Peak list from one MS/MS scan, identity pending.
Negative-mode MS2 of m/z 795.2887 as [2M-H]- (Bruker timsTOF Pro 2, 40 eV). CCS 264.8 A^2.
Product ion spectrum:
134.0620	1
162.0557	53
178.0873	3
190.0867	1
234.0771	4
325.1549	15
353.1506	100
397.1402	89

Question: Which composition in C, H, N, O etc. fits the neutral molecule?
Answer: C21H22N2O6
Question: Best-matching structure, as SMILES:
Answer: COc1ccc(CNC(=O)CCN2C(=O)C(C)Oc3ccccc32)cc1C(=O)O
